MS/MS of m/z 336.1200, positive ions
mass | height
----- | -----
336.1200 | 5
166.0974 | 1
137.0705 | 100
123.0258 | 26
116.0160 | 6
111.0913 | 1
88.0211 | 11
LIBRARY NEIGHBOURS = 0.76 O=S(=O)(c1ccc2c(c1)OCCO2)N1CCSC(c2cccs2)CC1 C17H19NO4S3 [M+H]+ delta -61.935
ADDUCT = [M+H]+
FORMULA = C16H21N3OS2
PRECURSOR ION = C16H22N3OS2+
SMILES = Cc1nn(C)c(C)c1C(=O)N1CCSC(c2cccs2)CC1
INSTRUMENT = Orbitrap ID-X
COLLISION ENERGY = 45% (normalized)
